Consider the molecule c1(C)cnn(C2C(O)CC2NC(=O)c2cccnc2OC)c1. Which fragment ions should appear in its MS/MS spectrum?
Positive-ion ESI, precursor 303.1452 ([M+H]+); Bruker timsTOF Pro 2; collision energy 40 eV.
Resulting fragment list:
masses: [78.0351, 80.0506, 83.0615, 106.0295, 108.0453, 136.0401]
heights: [11, 7, 2, 4, 4, 100]
ann: ["C5H4N+", "C5H6N+", "C4H7N2+", "C6H4NO+", "C6H6NO+", "C7H6NO2+"]
CCS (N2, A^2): 169.2
